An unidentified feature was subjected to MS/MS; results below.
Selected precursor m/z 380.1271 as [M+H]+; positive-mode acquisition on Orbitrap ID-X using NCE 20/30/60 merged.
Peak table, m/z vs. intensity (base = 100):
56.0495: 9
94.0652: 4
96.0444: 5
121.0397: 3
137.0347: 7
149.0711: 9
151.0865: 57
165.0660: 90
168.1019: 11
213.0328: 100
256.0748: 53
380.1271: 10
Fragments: 256.0748 C10H14N3O3S+, 213.0328 C8H9N2O3S+, 168.1019 C9H14NO2+, 151.0865 C8H11N2O+, 56.0495 C3H6N+
Formula: C17H21N3O5S
Smiles: N(CCOc1ccccc1OC)S(=O)(=O)c1cc2n(c1)CCCNC2=O
